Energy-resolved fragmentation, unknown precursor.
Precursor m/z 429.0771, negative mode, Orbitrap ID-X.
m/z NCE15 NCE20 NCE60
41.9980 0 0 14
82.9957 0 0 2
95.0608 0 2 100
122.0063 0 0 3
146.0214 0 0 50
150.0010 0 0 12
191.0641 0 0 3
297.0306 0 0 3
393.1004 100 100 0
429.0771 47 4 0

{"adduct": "[M+Cl]-", "formula": "C18H17F3N4OS", "smiles": "Cc1cc(C)n(C(CNC(=O)c2ccc(C(F)(F)F)nc2)c2ccsc2)n1"}
